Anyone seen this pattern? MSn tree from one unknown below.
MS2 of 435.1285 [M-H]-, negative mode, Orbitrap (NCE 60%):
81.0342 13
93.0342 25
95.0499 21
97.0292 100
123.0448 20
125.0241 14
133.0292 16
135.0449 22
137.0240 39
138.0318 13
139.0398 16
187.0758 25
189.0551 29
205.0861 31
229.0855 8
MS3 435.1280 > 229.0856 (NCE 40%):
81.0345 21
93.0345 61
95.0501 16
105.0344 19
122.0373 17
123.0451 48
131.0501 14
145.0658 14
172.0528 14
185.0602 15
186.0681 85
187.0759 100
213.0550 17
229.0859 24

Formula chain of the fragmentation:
C21H23O10- -(C7H10O7)-> C14H13O3-
{"formula": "C21H24O10", "class": "Phenylpropanoids and polyketides > Flavonoids > Flavonoid glycosides", "np_class": "Shikimates and Phenylpropanoids > Flavonoids", "smiles": "c1(C2Oc3cc(OC4OC(CO)C(O)C(O)C4O)cc(O)c3CC2O)ccc(O)cc1"}
